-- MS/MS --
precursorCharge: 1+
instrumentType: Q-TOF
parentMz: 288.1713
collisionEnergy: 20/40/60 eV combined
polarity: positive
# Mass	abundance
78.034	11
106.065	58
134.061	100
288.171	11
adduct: [M+H]+
candidate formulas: C11H24F3N3S (-1.0 ppm), C7H23FN7O2P (+1.9 ppm), C16H21N3O2 (+2.3 ppm), C9H18FN9O (+7.6 ppm); 14 CHNOPSFCl formulas within 10 ppm
formula: C16H21N3O2
precursor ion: C16H22N3O2+
groups: amide; lactam; pyridine; piperazine
smiles: O=C1CN(C(=O)CCc2ccccn2)C2CCCCC2N1
